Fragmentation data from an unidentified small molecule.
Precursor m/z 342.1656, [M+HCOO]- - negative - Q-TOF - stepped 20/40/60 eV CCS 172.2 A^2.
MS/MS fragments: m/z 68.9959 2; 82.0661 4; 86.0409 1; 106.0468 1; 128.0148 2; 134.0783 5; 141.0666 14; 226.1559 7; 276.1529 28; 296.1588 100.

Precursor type [M+HCOO]-; M(neutral) = 342.1656 - 44.9982 = 297.1674 Da.
Even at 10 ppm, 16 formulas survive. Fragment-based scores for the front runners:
C15H24FN3S -0.3 ppm, 99%
C13H26F2NO2P +1.6 ppm, 97%
C12H22F3N3O2 +3.3 ppm, 99%
C15H21F2N3O +7.2 ppm, 99%
Coverage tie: C12H22F3N3O2 and C15H24FN3S. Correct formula C12H22F3N3O2, mass error +3.3 ppm, RDBE 2.
How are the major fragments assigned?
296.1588 C12H21F3N3O2-, loss of formic acid from the adduct (CH2O2)
276.1529 C12H20F2N3O2-, loss of CH3FO2
226.1559 C11H20N3O2-, loss of C2H3F3O2
141.0666 C6H9N2O2-, loss of C7H14F3NO2
134.0783 C6H10F2N-, loss of C7H13FN2O4
Output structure CCC(C)C(NC(=O)NC(C)C(=O)N(C)C)C(F)(F)F, formula C12H22F3N3O2.
